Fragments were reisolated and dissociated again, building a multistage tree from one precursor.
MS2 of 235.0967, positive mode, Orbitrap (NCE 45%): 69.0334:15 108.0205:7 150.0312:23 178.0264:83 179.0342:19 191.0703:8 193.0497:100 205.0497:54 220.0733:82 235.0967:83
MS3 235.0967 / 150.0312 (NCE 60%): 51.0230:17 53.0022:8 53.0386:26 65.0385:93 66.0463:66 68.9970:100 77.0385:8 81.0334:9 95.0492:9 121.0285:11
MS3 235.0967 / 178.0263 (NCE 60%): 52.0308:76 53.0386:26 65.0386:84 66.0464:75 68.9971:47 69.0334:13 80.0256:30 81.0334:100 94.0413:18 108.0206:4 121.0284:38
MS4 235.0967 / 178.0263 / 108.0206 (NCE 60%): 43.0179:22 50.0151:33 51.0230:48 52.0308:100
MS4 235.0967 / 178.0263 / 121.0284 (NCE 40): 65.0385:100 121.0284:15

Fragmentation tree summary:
C13H15O4+, minus C5H9O gives C8H6O3+
C13H15O4+, minus C4H9 gives C9H6O4+, minus C3H2O2 gives C6H4O2+
C13H15O4+, minus C4H9 gives C9H6O4+, minus C2HO2 gives C7H5O2+
So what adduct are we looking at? [M+H]+
Elemental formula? C13H14O4
What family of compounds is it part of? Organoheterocyclic compounds > Benzopyrans > 1-benzopyrans
Compound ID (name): Antibiotic LL-D253gamma
What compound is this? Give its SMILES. COc1cc2c(c3c1C(=O)CC(C)O3)CCO2
